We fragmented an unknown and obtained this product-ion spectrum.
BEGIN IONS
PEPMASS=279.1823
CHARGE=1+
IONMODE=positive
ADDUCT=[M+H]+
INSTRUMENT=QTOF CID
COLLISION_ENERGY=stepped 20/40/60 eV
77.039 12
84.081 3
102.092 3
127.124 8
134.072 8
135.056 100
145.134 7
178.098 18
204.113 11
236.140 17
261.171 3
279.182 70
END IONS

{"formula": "C14H22N4O2", "groups": "amide; alcohol; tertiary amine; piperazine; pyrazole", "name": "1-(4-{1H,4H,5H,6H-cyclopenta[c]pyrazole-3-carbonyl}piperazin-1-yl)propan-2-ol", "smiles": "CC(O)CN1CCN(C(=O)c2n[nH]c3c2CCC3)CC1"}
